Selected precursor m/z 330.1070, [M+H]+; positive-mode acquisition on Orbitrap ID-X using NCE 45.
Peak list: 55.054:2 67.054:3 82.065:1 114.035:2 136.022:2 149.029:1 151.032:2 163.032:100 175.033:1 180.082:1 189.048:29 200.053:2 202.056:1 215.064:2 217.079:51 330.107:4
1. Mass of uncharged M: 329.0998
2. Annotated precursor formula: C17H17FN3OS+
3. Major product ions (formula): 217.079 C12H13N2S+, 189.048 C10H9N2S+, 163.032 C8H7N2S+
4. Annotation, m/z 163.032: C8H7N2S+
5. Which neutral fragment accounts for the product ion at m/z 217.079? C5H4FNO
6. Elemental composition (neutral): C17H16FN3OS
7. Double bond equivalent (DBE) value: 11
8. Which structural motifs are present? aniline nitrogen; benzene ring; pyridine; pyrrolidine; thiazole; aryl fluoride
9. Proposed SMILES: Fc1ccc(OCC2CCN(c3nc4ccccc4s3)C2)nc1
10. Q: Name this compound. 2-(3-{[(5-fluoropyridin-2-yl)oxy]methyl}pyrrolidin-1-yl)-1,3-benzothiazole
